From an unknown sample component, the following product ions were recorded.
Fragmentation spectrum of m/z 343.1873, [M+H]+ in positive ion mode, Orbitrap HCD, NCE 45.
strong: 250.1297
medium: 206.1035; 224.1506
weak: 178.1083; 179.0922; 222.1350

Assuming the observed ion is [M+H]+, M is 343.1873 - 1.0073 = 342.1800 Da.
formula_candidates=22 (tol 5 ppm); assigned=C17H22N6O2; error=-1.2 ppm; rdbe=10
Interpreting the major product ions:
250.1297 C11H16N5O2+, loss of C6H7N
224.1506 C10H18N5O+, loss of C7H5NO
206.1035 C9H12N5O+, loss of C8H11NO
Rough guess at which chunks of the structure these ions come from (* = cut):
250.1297 *C(=O)Nc1cnc(N2CCOCC2)nc1N(C)C
224.1506 *Nc1cnc(N2CCOCC2)nc1N(C)C
This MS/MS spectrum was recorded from CN(C)c1nc(N2CCOCC2)ncc1NC(=O)Nc1ccccc1, which has the formula C17H22N6O2.
Similar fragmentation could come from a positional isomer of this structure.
